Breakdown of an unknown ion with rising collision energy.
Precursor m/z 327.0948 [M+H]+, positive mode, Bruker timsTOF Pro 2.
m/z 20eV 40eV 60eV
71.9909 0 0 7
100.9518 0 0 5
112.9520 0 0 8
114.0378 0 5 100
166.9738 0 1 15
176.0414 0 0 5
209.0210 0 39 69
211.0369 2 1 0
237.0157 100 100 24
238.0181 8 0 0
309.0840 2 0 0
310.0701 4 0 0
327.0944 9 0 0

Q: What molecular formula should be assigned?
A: C13H18N4O2S2
Q: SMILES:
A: NCC(O)CNC(=O)c1cc2sc(N3CCCC3)nc2s1
Q: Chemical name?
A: N-(3-amino-2-hydroxypropyl)-2-(pyrrolidin-1-yl)thieno[2,3-d][1,3]thiazole-5-carboxamide
